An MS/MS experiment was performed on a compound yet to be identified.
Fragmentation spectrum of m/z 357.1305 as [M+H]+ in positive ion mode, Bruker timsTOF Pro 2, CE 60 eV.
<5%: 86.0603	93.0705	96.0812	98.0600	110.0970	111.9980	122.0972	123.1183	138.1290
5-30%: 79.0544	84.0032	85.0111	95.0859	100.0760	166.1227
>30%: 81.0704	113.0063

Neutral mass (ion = [M+H]+): 357.1305 - 1.0073 = 356.1232 Da.
formula_candidates=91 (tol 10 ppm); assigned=C16H24N2O3S2; error=+1.1 ppm; rdbe=6
Here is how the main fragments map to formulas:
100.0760 C5H10NO+, loss of C11H15NO2S2
95.0859 C7H11+, loss of C9H14N2O3S2
85.0111 C4H5S+, loss of C12H20N2O3S
81.0704 C6H9+, loss of C10H16N2O3S2
79.0544 C6H7+, loss of C10H18N2O3S2
ID: c1(CNC(=O)N2CCC(C3CCCC3)C2)ccc(S(C)(=O)=O)s1  FORMULA: C16H24N2O3S2
